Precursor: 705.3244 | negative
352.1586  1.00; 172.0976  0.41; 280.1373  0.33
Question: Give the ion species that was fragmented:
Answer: [2M-H]-
Question: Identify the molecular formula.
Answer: C18H27NO4S
Question: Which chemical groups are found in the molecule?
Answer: carboxylic acid, amide, thiophene
Question: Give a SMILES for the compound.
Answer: Cc1cc(CCCC(=O)N(CCC(=O)O)C2CCOCC2)c(C)s1
Question: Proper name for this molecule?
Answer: 3-[4-(2,5-dimethylthiophen-3-yl)-N-(oxan-4-yl)butanamido]propanoic acid
Question: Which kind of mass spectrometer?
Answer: Bruker timsTOF Pro 2
Question: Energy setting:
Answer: 20/40/60 eV combined
Question: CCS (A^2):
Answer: 269.4
